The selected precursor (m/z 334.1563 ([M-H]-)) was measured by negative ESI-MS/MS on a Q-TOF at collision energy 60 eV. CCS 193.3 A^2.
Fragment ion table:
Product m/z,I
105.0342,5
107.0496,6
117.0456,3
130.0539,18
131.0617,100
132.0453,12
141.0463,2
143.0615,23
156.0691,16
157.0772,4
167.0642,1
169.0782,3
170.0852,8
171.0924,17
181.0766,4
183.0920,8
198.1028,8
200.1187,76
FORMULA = C20H21N3O2
NAME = 2-[3-(1H-1,3-benzodiazol-2-yl)piperidine-1-carbonyl]-4-methylphenol
SMILES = c1(O)ccc(C)cc1C(=O)N1CCCC(c2nc3ccccc3[nH]2)C1
